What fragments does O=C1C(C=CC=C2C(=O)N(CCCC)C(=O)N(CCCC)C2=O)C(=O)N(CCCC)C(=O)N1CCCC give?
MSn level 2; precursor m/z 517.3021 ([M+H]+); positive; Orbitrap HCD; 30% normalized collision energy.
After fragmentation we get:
over 30% | 277.1555 [C15H21N2O3+]
5 to 30% | 221.0925 [C11H13N2O3+] / 265.1552 [C14H21N2O3+] / 220.0973 [C12H14NO3+] / 253.1552 [C13H21N2O3+] / 238.1078
up to 5% | 197.0922 [C9H13N2O3+] / 209.0923 [C10H13N2O3+]
